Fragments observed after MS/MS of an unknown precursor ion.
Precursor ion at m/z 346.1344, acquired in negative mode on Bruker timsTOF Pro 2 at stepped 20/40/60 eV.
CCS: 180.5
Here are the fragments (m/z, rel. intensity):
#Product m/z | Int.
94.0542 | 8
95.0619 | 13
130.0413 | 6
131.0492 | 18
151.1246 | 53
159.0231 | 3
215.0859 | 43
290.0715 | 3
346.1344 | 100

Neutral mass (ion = [M-H]-): 346.1344 + 1.0073 = 347.1417 Da.
Accurate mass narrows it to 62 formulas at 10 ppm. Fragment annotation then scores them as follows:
C16H21N5O2S +0.2 ppm, 100%
C14H15F2N9 -0.5 ppm, 100%
C16H18F5N3 -1.2 ppm, 100%
C24H17N3 -1.6 ppm, 100%
Fragment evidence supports C16H21N5O2S and C24H17N3 equally; accepted formula C16H21N5O2S at +0.2 ppm with RDBE 9.
Assign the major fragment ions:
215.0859 C9H15N2O2S-, loss of C7H5N3
151.1246 C9H15N2-, loss of C7H5N3O2S
130.0413 C7H4N3-, loss of C9H16N2O2S
95.0619 C5H7N2-, loss of C11H13N3O2S
94.0542 C5H6N2-, loss of C11H14N3O2S
Cleaved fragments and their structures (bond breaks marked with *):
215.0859 *S(=O)(=O)c1c(C)nn(C(C)(C)C)c1C
151.1246 *c1c(C)nn(C(C)(C)C)c1C
130.0413 *Nc1cccc2[nH]cnc12
95.0619 *c1c(C)nn(*)c1C
Correct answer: Cc1nn(C(C)(C)C)c(C)c1S(=O)(=O)Nc1cccc2[nH]cnc12 with formula C16H21N5O2S
